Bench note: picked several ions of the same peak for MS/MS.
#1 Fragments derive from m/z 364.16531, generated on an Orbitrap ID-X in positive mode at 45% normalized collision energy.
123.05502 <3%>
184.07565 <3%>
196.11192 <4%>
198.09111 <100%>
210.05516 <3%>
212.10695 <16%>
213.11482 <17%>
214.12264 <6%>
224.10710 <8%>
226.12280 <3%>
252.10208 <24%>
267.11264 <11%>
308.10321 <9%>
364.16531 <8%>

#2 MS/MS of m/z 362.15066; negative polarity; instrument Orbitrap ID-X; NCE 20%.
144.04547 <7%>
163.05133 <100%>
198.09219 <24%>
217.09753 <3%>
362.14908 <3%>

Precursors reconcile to 363.1580 from 364.16531 as [M+H]+; 363.1579 from 362.15066 as [M-H]-.
Question: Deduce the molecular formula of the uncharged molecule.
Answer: C21H21N3O3
Question: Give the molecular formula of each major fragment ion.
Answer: from the [M+H]+ precursor, 267.11264 C16H15N2O2+; 252.10208 C16H14NO2+; 213.11482 C14H15NO+; 212.10695 C14H14NO+; 198.09111 C13H12NO+
Question: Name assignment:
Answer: Austamide
Question: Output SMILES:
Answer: CC1(C)C=CN2C(=O)C3=CCCN3C(=O)C2CC12Nc1ccccc1C2=O
